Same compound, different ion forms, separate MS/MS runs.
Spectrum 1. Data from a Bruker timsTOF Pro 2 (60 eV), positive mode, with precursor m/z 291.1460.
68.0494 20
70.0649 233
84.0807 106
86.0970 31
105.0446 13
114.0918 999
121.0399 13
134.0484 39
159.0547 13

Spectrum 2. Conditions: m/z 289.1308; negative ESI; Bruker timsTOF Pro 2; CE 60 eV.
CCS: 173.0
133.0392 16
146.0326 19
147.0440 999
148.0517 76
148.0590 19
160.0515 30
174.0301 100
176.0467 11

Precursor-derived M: 290.1387 from 291.1460 as [M+H]+; 290.1381 from 289.1308 as [M-H]-.
Predicted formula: C14H18N4O3. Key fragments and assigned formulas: from the [M-H]- precursor, 174.0301 C8H4N3O2-, 160.0515 C8H6N3O-, 148.0517 C7H6N3O-. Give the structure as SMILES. CC(C(=O)Nc1ccc2[nH]c(=O)[nH]c2c1)N1CCOCC1.
